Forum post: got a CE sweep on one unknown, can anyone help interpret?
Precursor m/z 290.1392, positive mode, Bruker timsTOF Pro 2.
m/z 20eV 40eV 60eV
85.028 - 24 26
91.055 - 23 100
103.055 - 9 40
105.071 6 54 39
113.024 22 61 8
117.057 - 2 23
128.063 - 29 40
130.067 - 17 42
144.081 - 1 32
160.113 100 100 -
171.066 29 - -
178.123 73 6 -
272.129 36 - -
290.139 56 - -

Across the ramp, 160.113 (C11H14N+) is the base peak at the low end and 91.055 (C7H7+) at the high end.
Ionized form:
[M+H]+
What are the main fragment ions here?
272.129 C16H18NO3+; 178.123 C11H16NO+; 171.066 C8H11O4+; 160.113 C11H14N+; 144.081 C10H10N+; 130.067 C9H8N+; 128.063 C10H8+; 117.057 C8H7N+
Which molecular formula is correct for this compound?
C16H19NO4
What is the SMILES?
CC1CN(C(=O)C2CC2C(=O)O)CC(c2ccccc2)O1
Title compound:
2-(2-methyl-6-phenylmorpholine-4-carbonyl)cyclopropane-1-carboxylic acid
